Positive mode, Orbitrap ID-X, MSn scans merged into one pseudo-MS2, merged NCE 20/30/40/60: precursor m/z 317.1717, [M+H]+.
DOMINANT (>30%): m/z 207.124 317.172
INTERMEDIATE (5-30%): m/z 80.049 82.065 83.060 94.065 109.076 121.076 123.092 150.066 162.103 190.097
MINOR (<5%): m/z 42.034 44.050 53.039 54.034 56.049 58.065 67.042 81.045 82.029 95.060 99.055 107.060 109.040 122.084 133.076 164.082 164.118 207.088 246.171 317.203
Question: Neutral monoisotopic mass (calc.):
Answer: 316.1648
Question: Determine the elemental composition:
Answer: C15H20N6O2
Question: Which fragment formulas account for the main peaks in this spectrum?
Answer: 207.124 C10H15N4O+; 150.066 C7H8N3O+; 121.076 C7H9N2+; 83.060 C4H7N2+; 82.065 C5H8N+
Question: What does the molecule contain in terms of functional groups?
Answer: amide; tertiary amine; pyrrolidine; imidazole
Question: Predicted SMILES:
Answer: CN1CC(NC(=O)c2nc(C3CC3)no2)C(c2cncn2C)C1
